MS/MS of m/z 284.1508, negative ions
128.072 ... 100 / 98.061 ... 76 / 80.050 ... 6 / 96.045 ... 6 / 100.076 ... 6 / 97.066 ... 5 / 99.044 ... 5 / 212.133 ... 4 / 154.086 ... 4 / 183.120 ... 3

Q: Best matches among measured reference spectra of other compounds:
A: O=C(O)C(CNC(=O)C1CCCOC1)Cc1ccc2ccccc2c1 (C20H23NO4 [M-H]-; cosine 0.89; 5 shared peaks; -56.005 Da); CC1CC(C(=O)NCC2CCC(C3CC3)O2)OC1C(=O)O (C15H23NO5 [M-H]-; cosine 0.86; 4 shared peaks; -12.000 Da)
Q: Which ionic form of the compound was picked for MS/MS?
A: [M-H]-
Q: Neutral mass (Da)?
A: 285.1576
Q: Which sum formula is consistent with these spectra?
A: C14H23NO5
Q: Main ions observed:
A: 154.086 C8H12NO2-; 128.072 C6H10NO2-; 100.076 C5H10NO-; 99.044 C5H7O2-; 98.061 C5H8NO-; 97.066 C6H9O-; 96.045 C5H6NO-; 80.050 C5H6N-
Q: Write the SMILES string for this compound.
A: O=C(O)CCN(CC1CCCO1)C(=O)C1CCCOC1
Q: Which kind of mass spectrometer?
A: Bruker timsTOF Pro 2
Q: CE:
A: 60 eV
Q: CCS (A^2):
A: 172.1
